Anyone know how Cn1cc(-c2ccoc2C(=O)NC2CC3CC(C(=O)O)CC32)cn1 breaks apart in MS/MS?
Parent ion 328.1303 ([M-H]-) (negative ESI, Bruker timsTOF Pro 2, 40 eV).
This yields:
+ [below 5%]: 136.0772 [C8H10NO-] 93.0326 | ++ [5-30%]: 147.0572 [C8H7N2O-] 132.0335 [C7H4N2O-] 121.0415 | +++ [above 30% of base peak]: 180.0658 [C9H10NO3-] 162.0565 [C9H8NO2-] 120.0459 [C7H6NO-] 105.0217 [C6H3NO-]
